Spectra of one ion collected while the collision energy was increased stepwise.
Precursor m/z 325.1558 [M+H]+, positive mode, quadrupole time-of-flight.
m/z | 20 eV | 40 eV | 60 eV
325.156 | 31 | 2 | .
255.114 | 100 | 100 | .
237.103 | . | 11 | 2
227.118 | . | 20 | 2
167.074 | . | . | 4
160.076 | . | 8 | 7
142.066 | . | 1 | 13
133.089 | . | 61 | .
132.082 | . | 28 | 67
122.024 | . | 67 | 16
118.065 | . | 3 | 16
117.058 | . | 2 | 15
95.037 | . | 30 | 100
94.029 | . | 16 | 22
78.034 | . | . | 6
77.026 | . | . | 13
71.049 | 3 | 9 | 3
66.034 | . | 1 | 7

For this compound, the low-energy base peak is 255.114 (C15H15N2O2+) and the high-energy base peak is 95.037 (C5H5NO+).
Fragments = 255.114 C15H15N2O2+; 237.103 C15H13N2O+; 227.118 C14H15N2O+; 142.066 C10H8N+; 133.089 C9H11N+; 132.082 C9H10N+; 122.024 C6H4NO2+; 118.065 C8H8N+
Formula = C19H20N2O3
Smiles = Cc1cccc2c1CCN2C(=O)c1ccnc(OC2CCOC2)c1
